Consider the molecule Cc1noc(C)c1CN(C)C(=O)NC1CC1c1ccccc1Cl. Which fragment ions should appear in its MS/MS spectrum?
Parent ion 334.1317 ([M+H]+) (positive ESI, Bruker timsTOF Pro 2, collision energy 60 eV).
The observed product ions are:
68.050 <1.00> [C4H6N+] 110.061 <0.19> [C6H8NO+] 115.056 <0.32> [C9H7+] 116.063 <0.41> [C9H8+] 117.058 <0.25> [C8H7N+] 118.066 <0.05> [C8H8N+] 125.016 <0.59> [C7H6Cl+] 131.071 <0.04> 132.081 <0.12> [C9H10N+] 168.053 <0.03> 168.060 <0.05> [C9H11ClN+]
Ion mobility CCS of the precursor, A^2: 177.4
